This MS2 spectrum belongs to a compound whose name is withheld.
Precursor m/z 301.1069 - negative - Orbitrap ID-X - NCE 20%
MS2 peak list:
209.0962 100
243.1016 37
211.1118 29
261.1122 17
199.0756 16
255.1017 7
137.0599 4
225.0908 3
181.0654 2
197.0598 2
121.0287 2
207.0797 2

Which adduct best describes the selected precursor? [M+HCOO]-. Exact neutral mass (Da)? 256.1099. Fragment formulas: 255.1017 C16H15O3-, 243.1016 C15H15O3-, 211.1118 C15H15O-, 209.0962 C15H13O-, 137.0599 C8H9O2-. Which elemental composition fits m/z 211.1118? C15H15O-. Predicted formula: C16H16O3. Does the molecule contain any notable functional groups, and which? carboxylic acid, alcohol, benzene ring. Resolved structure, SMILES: CC(C(=O)O)c1cccc(C(O)c2ccccc2)c1.
